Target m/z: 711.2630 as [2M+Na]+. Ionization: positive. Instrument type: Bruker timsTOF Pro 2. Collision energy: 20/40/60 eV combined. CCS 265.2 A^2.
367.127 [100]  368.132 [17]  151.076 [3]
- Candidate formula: C18H20N2O5
- Degrees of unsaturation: 10
- Structure, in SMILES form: COc1ccc(CN(C)C(=O)c2ccc(C(=O)O)c(C)n2)c(OC)c1
- Assigned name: 6-{[(2,4-dimethoxyphenyl)methyl](methyl)carbamoyl}-2-methylpyridine-3-carboxylic acid
